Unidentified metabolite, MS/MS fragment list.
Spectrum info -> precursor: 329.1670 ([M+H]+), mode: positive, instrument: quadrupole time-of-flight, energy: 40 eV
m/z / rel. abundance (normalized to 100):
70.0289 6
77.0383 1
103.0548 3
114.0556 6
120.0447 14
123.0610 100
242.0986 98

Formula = C19H21FN2O2
Smiles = Cc1ccc(F)cc1CNc1ccc(C(=O)N2CCOCC2)cc1
Name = N-[(5-fluoro-2-methylphenyl)methyl]-4-(morpholine-4-carbonyl)aniline
